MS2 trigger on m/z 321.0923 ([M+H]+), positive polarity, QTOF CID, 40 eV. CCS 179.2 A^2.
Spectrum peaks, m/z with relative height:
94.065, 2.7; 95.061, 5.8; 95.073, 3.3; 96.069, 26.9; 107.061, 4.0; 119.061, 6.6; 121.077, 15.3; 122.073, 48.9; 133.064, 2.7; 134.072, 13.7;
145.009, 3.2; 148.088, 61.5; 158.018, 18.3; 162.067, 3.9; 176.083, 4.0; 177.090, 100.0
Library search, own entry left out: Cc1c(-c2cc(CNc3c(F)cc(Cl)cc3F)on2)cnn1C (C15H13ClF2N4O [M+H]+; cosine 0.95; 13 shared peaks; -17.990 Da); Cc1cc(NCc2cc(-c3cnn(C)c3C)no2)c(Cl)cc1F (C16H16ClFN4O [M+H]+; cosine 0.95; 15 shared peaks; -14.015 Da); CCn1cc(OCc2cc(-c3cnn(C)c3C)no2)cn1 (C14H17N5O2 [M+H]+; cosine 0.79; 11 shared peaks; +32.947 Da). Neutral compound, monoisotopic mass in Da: 320.0840. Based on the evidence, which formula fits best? C15H14ClFN4O. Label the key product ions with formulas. 176.083 C9H10N3O+, 158.018 C7H6ClFN+, 96.069 C5H8N2+, 95.061 C5H7N2+. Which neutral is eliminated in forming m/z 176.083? C6H5ClFN. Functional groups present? aniline nitrogen; benzene ring; pyrazole; aryl fluoride; aryl chloride. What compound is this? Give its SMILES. Cc1c(-c2cc(CNc3c(F)cccc3Cl)on2)cnn1C.
